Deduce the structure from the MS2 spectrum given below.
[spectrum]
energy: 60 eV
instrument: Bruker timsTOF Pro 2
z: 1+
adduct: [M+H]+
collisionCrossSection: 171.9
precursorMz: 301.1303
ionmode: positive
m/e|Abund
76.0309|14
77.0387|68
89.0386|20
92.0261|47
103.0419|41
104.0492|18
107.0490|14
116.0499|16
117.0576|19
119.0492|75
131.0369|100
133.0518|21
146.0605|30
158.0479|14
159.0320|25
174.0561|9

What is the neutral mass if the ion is [M+H]+? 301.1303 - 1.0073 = 300.1230 Da.
37 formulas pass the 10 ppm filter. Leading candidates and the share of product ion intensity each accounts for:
C12H17FN4O4 -1.2 ppm, 96%
C15H16N4O3 +2.6 ppm, 97%
C10H17ClN8O +5.5 ppm, 94%
C9H17N8O2P +6.0 ppm, 97%
C10H14F2N8O -9.5 ppm, 94%
Tie-break: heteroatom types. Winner C15H16N4O3 (+2.6 ppm, RDBE 10); runner-up C9H17N8O2P needs more element kinds.
Main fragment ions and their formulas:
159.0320 C7H3N4O+, loss of C8H14O2
133.0518 C6H5N4+, loss of C9H12O3
131.0369 C6H3N4+, loss of C9H14O3
89.0386 C7H5+, loss of C8H12N4O3
77.0387 C6H5+, loss of C9H12N4O3; phenyl
Fragments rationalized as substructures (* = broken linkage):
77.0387 *c1cccc(*)c1
Which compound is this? 6-[1-(3-methoxyphenyl)-1H-1,2,3-triazole-4-carbonyl]-3-oxa-6-azabicyclo[3.1.1]heptane, C15H16N4O3, SMILES COc1cccc(-n2cc(C(=O)N3C4COCC3C4)nn2)c1.
